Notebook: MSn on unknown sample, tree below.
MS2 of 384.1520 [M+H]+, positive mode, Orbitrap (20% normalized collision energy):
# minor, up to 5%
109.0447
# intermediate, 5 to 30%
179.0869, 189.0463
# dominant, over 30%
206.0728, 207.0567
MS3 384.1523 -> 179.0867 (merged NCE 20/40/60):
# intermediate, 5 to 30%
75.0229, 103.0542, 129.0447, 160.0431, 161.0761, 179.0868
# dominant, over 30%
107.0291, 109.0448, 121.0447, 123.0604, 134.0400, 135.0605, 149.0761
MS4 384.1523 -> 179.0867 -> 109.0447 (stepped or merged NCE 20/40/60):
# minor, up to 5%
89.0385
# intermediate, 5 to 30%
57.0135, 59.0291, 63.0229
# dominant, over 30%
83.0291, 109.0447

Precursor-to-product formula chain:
C21H20F2N3O2+ -(C10H8FN3O)-> C11H12FO+ -(C4H6O)-> C7H6F+
Molecular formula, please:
C21H19F2N3O2
Structural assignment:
O=C(NC1(c2ccc(F)cc2)CCOCC1)c1ccn(-c2ccccc2F)n1
